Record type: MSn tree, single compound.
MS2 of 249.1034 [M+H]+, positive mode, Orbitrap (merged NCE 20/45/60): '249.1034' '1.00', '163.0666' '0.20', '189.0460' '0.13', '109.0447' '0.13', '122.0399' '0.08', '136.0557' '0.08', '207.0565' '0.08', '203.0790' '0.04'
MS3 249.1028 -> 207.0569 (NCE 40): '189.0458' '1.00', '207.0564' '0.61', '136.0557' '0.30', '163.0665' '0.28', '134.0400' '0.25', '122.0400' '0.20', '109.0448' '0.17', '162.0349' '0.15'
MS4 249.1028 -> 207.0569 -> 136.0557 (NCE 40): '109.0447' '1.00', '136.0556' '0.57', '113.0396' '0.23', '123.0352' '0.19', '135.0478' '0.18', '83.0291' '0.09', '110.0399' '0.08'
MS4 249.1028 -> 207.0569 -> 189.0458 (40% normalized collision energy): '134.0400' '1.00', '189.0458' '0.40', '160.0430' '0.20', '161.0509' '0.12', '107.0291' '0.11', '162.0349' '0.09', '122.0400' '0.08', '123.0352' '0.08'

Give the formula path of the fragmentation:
C13H14FN2O2+ -(C3H6)-> C10H8FN2O2+ -(H2O)-> C10H6FN2O+
1. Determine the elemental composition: C13H13FN2O2
2. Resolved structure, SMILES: CC(C)c1c(C(=O)O)cnn1-c1ccc(F)cc1
